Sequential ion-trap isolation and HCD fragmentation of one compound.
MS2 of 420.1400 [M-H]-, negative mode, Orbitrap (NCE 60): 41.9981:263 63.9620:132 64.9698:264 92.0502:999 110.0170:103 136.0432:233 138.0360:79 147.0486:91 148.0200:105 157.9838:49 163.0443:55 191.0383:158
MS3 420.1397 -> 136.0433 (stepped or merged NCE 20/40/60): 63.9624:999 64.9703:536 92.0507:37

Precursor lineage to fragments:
C20H23FN3O4S- -(C16H13FN2O2)-> C4H10NO2S-
Q: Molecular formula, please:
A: C20H24FN3O4S
Q: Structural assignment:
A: CCN(CC)S(=O)(=O)c1cc(C(=O)NC(C)C(=O)Nc2ccccc2)ccc1F
